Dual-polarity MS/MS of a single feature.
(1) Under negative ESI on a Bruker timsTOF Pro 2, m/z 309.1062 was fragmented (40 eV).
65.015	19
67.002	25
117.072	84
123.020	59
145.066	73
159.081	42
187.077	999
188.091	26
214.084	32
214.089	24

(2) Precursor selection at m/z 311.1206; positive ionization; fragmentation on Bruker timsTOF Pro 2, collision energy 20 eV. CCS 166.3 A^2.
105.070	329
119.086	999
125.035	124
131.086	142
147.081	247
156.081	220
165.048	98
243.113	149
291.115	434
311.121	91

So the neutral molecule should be 310.1135 from 309.1062 as [M-H]-, 310.1133 from 311.1206 as [M+H]+.
1. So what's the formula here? C15H16F2N2O3
2. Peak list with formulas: from the [M+H]+ precursor, 291.115 C15H16FN2O3+; 243.113 C14H15N2O2+; 147.081 C10H11O+; 119.086 C9H11+; 105.070 C8H9+
3. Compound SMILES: Cc1cccc(CCC(=O)Nc2c(OC(F)F)noc2C)c1
